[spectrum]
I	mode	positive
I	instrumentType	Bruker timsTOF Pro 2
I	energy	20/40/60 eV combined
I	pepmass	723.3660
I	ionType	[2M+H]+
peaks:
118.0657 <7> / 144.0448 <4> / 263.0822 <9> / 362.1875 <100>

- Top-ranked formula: C22H23N3O2
- Identify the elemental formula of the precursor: C44H47N6O4+
- Interpreted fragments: 362.1875 C22H24N3O2+; 263.0822 C16H11N2O2+; 144.0448 C9H6NO+; 118.0657 C8H8N+
- What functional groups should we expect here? amide, benzene ring, pyridine, piperidine
- In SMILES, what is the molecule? CC1CCN(C(=O)c2ccc(NC(=O)c3cc4ccccn4c3)cc2)CC1
